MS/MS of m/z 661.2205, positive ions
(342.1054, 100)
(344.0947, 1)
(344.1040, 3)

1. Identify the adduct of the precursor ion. [2M+Na]+
2. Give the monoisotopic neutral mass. 319.1155
3. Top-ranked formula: C16H18FN3OS
4. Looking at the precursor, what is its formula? C32H36F2N6NaO2S2+
5. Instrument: Bruker timsTOF Pro 2
6. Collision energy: 20 eV
7. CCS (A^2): 243.8
